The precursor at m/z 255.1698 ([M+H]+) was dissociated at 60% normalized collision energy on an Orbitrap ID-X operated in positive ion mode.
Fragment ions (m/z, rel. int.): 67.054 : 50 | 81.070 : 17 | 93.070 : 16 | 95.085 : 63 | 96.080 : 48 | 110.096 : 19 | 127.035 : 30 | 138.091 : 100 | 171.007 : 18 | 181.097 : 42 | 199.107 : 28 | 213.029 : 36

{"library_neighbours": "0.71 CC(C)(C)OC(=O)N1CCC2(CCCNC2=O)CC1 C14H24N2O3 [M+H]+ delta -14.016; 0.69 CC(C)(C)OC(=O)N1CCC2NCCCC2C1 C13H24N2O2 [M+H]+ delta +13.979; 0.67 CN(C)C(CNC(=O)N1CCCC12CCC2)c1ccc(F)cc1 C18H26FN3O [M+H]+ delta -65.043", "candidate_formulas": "C11H24F2N2S (-1.2 ppm), C8H23ClN6O (+1.3 ppm), C7H23N6O2P (+2.0 ppm), C13H22N2O3 (-2.0 ppm), C13H25ClF2 (+4.9 ppm)", "formula": "C13H22N2O3", "fragments": "181.097 C9H13N2O2+, 138.091 C8H12NO+, 96.080 C6H10N+, 95.085 C7H11+, 67.054 C5H7+"}
